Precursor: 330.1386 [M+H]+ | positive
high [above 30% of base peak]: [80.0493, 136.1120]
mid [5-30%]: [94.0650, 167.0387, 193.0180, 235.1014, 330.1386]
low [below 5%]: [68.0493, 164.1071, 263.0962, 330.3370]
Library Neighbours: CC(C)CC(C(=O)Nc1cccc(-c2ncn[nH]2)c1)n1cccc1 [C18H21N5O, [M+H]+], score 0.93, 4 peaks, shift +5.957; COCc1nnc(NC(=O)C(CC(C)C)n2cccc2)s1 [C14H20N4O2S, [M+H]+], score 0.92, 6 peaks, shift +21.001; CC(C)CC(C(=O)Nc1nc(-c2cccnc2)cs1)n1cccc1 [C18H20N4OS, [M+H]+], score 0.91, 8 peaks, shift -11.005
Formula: C16H19N5OS
Fragments: 235.1014 C11H15N4S+, 193.0180 C7H5N4OS+, 167.0387 C6H7N4S+, 136.1120 C9H14N+, 94.0650 C6H8N+, 80.0493 C5H6N+
Smiles: CC(C)CC(C(=O)Nc1n[nH]c(-c2cccs2)n1)n1cccc1
Instrument: Orbitrap ID-X
Collision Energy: NCE 30
